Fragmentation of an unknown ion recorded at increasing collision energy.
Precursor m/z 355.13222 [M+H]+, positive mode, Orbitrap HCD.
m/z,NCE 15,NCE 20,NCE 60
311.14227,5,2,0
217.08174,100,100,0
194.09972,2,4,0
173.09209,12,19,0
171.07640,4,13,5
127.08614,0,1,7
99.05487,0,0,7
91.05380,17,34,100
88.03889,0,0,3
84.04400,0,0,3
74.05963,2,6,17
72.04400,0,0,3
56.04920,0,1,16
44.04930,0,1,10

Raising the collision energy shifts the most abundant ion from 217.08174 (C8H13N2O5+) to 91.05380 (C7H7+).
Neutral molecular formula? C16H22N2O5S. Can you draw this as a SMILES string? CSCCC(NC(=O)OCc1ccccc1)C(=O)NC(C)C(=O)O.
